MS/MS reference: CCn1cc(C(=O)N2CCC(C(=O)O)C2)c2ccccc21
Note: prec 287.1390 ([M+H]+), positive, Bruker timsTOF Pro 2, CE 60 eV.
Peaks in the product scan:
big peaks (over 30%)	89.0389 116.0499 [C8H6N+] 144.0449 [C9H6NO+] 172.0761 [C11H10NO+]
mid-size peaks (5 to 30%)	70.0652 [C4H8N+] 129.0579 [C9H7N+] 143.0731 [C10H9N+] 144.0811 [C10H10N+] 157.0524 [C10H7NO+]
small peaks (up to 5%)	68.0495 [C4H6N+] 69.0334 [C4H5O+] 77.0383 [C6H5+] 115.0551 [C9H7+] 117.0689 127.0544 [C10H7+] 128.0498 [C9H6N+]
Collision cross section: 167.0
